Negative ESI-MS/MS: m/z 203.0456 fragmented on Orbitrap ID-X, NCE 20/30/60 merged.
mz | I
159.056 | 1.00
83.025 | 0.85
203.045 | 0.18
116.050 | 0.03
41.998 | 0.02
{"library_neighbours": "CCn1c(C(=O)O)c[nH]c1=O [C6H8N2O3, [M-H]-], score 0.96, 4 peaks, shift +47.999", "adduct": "[M-H]-", "formula": "C10H8N2O3", "fragments": "159.056 C9H7N2O-, 83.025 C3H3N2O-", "rdbe": "8", "smiles": "O=C(O)c1cccc(-n2cc[nH]c2=O)c1"}
